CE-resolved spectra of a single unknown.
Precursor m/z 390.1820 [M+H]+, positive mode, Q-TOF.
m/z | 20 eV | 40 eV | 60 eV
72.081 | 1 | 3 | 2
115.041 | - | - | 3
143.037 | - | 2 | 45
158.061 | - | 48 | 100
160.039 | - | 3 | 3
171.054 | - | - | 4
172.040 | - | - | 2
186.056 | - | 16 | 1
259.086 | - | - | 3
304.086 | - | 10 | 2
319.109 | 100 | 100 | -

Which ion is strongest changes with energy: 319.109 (C19H15N2O3+) at the low end, 158.061 (C10H8NO+) at the high end.
Anyone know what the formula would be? C23H23N3O3. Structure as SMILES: COc1nc(C(=O)Nc2cccc(C)c2C(=O)N2CCCC2)cc2ccccc12.
